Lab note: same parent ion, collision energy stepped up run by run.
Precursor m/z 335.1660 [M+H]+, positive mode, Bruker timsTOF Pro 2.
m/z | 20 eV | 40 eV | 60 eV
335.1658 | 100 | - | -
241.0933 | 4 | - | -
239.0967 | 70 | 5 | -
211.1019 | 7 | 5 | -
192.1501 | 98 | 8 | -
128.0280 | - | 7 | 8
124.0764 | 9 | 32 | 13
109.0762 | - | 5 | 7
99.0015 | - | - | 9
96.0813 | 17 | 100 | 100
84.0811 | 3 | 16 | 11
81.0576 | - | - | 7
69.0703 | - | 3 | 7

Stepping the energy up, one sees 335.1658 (C15H23N6OS+) lose its lead to 96.0813 (C6H10N+).
1. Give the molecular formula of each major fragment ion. 239.0967 C10H15N4OS+; 192.1501 C11H18N3+; 124.0764 C7H10NO+; 96.0813 C6H10N+; 84.0811 C5H10N+
2. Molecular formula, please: C15H22N6OS
3. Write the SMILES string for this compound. Cc1cc(C)n(CC2CCCN2CC(=O)Nc2nnc(C)s2)n1
